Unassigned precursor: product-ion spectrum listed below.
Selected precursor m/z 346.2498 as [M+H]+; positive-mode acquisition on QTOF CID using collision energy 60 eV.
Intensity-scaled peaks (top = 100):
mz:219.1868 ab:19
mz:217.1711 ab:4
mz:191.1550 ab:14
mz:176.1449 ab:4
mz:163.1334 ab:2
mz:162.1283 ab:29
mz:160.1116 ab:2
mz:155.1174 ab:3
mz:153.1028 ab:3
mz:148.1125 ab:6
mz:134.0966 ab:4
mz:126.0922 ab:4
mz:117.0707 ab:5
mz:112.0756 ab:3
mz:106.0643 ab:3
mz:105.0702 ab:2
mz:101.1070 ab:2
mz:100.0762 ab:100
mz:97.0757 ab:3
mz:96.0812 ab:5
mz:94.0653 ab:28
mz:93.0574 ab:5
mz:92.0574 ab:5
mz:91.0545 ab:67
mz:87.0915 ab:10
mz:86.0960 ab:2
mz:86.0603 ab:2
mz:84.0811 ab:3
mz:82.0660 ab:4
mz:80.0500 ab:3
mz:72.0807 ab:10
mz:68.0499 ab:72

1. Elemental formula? C20H31N3O2
2. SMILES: COC1CNC(C(=O)N2CCCN(CCCc3ccccc3)CC2)C1
